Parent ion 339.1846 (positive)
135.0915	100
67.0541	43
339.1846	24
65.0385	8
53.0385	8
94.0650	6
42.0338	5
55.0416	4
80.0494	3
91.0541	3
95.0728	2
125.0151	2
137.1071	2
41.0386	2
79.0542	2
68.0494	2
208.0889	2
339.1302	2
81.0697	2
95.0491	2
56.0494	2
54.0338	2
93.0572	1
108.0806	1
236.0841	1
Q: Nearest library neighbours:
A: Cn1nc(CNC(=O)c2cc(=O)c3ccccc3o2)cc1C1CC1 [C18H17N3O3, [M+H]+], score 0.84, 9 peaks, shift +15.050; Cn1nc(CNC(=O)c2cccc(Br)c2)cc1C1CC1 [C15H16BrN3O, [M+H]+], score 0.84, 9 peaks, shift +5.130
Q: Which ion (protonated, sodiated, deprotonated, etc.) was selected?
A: [M+H]+
Q: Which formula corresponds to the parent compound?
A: C16H26N4O2S
Q: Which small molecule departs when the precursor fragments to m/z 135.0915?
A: C8H16N2O2S
Q: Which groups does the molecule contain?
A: tertiary amine; sulfonamide; pyrazole
Q: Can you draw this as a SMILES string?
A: Cn1nc2c(c1CN1CCCN(S(=O)(=O)C3CC3)CC1)CCC2
Q: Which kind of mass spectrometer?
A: Orbitrap ID-X, MSn scans merged into one pseudo-MS2
Q: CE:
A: merged NCE 20/30/40/45/60
